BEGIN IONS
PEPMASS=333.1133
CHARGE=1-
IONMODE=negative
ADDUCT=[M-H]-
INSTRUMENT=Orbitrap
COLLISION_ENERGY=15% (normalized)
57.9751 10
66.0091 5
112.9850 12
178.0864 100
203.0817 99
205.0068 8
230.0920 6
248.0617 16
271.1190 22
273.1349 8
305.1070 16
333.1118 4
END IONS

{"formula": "C14H18N6O2S", "fragments": "205.0068 C9H5N2O2S-, 178.0864 C10H12NO2-, 57.9751 CNS-", "name": "N-[(2-ethyl-2H-tetrazol-5-yl)carbamothioyl]-4-propoxybenzamide", "smiles": "c1(NC(=S)NC(=O)c2ccc(OCCC)cc2)nnn(CC)n1"}
